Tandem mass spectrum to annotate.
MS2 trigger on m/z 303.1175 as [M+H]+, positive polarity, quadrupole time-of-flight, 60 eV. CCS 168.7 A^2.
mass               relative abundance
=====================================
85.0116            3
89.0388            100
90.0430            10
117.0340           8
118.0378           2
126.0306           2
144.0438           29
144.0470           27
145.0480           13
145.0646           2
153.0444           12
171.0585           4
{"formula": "C16H18N2O2S", "groups": "amide, thioether, benzene ring, pyridine", "smiles": "c1ccc2c(=O)[nH]c(C(=O)N3CCSC3CCC)cc2c1"}
